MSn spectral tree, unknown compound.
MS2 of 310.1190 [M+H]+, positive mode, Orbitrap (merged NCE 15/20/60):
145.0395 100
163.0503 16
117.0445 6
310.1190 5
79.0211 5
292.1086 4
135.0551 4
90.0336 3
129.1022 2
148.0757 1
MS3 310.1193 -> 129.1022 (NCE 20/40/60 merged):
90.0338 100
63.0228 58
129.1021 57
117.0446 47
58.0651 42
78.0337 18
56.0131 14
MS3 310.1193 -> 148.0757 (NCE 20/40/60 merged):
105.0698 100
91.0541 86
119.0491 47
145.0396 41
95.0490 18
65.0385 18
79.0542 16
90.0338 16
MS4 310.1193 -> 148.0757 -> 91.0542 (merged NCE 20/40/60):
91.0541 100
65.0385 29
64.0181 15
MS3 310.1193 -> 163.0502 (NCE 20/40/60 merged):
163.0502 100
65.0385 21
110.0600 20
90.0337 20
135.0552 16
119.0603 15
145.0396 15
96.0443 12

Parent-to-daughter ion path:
C17H16N3O3+ -(C8H6N2O2)-> C9H10NO+ -(C2H3NO)-> C7H7+
formula: C17H15N3O3
smiles: O=C(NCC(C(=O)O)c1ccccc1)c1cnn2ccccc12
